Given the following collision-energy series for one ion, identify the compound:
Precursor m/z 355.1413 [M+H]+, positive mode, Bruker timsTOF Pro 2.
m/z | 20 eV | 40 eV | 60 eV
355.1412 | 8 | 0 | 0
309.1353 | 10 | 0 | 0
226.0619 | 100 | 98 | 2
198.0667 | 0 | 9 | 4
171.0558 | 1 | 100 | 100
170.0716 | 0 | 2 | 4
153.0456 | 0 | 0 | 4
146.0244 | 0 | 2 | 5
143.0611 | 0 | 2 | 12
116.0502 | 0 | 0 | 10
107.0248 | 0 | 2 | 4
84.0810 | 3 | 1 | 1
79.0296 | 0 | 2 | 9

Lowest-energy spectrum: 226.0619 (C12H8N3O2+) on top. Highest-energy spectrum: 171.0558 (C10H7N2O+) on top.
1. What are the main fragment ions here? 309.1353 C17H17N4O2+; 226.0619 C12H8N3O2+; 171.0558 C10H7N2O+; 143.0611 C9H7N2+; 116.0502 C8H6N+
2. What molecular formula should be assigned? C18H18N4O4
3. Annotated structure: O=C(Nc1cccc(C(=O)N2CCCCC2C(=O)O)c1)c1cnccn1
